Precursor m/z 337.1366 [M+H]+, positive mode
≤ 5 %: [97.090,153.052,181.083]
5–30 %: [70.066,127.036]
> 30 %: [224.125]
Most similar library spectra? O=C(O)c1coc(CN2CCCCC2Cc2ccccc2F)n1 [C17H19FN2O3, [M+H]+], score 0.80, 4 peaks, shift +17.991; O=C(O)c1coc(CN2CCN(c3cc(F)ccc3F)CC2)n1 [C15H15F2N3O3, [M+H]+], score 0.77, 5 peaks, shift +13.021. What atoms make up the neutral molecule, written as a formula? C17H18F2N2O3. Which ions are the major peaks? 224.125 C13H16F2N+, 127.036 C7H5F2+, 70.066 C4H8N+. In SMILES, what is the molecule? Fc1cccc(F)c1CC1CCN(Cc2nc(C(=O)O)co2)CC1. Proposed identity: 2-({4-[(2,6-difluorophenyl)methyl]piperidin-1-yl}methyl)-1,3-oxazole-4-carboxylic acid. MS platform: Bruker timsTOF Pro 2. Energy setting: 40 eV. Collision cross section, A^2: 180.9.
